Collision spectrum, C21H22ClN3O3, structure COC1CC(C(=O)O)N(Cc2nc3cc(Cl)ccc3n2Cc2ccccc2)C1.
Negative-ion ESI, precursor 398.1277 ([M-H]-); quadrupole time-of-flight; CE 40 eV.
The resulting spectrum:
strong, 30-100%: [164.015, 176.002 [C8H3ClN3-], 232.065 [C12H11ClN3-], 241.054 [C14H10ClN2-], 255.069 [C15H12ClN2-]]
medium, 5-30%: [135.996 [C7H3ClN-], 151.007 [C7H4ClN2-], 163.007 [C8H4ClN2-], 177.009, 177.022 [C9H6ClN2-], 216.034 [C11H7ClN3-], 230.050 [C12H9ClN3-], 231.057, 239.039 [C14H8ClN2-], 240.045, 248.059 [C12H11ClN3O-]]
CCS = 206.4
